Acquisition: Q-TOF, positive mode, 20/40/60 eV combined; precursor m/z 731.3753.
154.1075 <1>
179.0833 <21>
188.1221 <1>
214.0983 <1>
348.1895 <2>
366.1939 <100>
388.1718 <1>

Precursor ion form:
[2M+H]+
Give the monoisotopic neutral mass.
365.1852
Composition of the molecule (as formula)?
C20H23N5O2
Can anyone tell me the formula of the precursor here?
C40H47N10O4+
Which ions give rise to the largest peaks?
366.1939 C20H24N5O2+; 179.0833 C9H11N2O2+
Notes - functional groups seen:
amide, benzene ring, imidazole, pyrazole
Q: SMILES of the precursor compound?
Cc1cc(C)cc(-c2cc(NC(=O)C3CCOC3c3nccn3C)[nH]n2)c1
